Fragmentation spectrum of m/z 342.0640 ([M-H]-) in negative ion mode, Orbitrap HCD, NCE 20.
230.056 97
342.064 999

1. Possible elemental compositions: C15H18FNO3S2 (+0.2 ppm), C17H14ClN3O3 (-3.2 ppm), C10H13F4N5O2S (-3.9 ppm), C15H13ClF3N3O (+3.9 ppm), C10H13N7O5S (+4.0 ppm); 45 CHNOPSFCl formulas within 5 ppm
2. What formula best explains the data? C17H14ClN3O3
3. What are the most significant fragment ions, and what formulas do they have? 230.056 C11H8N3O3-
4. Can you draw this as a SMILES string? CCOC(=O)c1cnn2ccc(NC(=O)c3ccccc3Cl)cc12
